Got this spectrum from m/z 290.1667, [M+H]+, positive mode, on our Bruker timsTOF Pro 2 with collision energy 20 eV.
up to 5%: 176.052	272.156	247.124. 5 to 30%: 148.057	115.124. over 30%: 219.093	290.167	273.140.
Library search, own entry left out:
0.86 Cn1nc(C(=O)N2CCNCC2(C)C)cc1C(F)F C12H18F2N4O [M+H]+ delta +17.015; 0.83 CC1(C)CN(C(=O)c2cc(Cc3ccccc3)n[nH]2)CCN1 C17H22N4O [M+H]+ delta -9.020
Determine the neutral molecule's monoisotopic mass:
289.1590
Provide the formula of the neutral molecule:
C16H20FN3O
Main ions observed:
273.140 C16H18FN2O+; 219.093 C12H12FN2O+; 176.052 C10H7FNO+; 148.057 C9H7FN+; 115.124 C6H15N2+
Can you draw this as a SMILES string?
CC1(C)CNCCN1C(=O)Cc1c[nH]c2cc(F)ccc12
